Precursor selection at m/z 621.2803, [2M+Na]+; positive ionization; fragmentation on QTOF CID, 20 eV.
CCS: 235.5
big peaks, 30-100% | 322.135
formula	C14H19F2N3O2
